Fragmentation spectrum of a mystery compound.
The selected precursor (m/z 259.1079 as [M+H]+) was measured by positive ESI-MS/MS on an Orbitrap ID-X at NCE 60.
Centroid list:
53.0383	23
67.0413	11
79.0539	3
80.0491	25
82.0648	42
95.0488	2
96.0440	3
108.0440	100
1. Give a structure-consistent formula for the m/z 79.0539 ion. C6H7+
2. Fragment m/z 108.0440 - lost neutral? C8H9NO2
3. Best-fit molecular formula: C14H14N2O3
4. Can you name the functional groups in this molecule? carboxylic acid; amide; benzene ring
5. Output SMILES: Cc1cc(NC(=O)c2cccn2C)ccc1C(=O)O
